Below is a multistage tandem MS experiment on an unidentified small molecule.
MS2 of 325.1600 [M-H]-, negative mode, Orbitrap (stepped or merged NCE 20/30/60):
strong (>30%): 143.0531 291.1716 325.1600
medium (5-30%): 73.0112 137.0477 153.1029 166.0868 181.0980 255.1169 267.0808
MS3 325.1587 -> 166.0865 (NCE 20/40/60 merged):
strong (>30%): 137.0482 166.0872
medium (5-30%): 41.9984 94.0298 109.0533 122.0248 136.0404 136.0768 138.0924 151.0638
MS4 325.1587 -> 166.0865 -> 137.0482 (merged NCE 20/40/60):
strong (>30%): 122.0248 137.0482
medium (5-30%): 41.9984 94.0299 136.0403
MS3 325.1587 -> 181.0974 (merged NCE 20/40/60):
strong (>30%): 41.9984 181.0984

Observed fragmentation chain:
C16H25N2O3S- -(C7H13NOS)-> C9H12NO2- -(C2H5)-> C7H7NO2-
C16H25N2O3S- -(C7H12OS)-> C9H13N2O2-
{"formula": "C16H26N2O3S", "smiles": "CCC1SC(CC)C(=O)N(CC(=O)NC2CCCCC2)C1=O"}
